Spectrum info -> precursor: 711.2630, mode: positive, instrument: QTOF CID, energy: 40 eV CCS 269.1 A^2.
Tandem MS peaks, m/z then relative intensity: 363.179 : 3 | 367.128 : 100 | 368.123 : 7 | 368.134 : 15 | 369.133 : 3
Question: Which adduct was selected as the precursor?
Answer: [2M+Na]+
Question: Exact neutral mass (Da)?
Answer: 344.1372
Question: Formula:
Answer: C18H20N2O5
